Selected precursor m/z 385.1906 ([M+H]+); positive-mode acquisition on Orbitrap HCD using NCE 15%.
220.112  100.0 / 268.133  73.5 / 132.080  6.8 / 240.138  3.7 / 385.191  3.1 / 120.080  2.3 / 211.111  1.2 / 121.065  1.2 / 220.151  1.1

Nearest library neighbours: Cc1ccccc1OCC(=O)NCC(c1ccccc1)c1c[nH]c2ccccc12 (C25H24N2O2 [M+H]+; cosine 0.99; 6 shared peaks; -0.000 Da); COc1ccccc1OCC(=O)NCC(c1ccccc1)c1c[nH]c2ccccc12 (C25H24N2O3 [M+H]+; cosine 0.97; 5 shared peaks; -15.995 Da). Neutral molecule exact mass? 384.1838. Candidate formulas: C17H28N4O4S (+0.5 ppm), C25H24N2O2 (-1.2 ppm), C12H29ClN8O2S (+2.7 ppm), C11H29N8O3PS (+3.2 ppm), C13H27F2N6O3P (-4.4 ppm); 42 CHNOPSFCl formulas within 5 ppm. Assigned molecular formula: C25H24N2O2. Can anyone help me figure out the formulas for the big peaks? 268.133 C17H18NO2+; 240.138 C16H18NO+; 220.112 C16H14N+; 132.080 C9H10N+. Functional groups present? amide; benzene ring; indole. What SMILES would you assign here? Cc1ccc(OCC(=O)NCC(c2ccccc2)c2c[nH]c3ccccc23)cc1.
